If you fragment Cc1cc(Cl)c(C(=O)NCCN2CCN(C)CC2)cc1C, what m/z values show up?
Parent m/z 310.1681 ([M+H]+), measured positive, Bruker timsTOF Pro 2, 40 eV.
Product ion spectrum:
{101.108  2 = C5H13N2+; 103.055  3 = C8H7+; 127.124  3 = C7H15N2+; 139.032  7 = C8H8Cl+; 167.027  100 = C9H8ClO+; 210.069  92 = C11H13ClNO+}
CCS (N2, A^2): 175.5
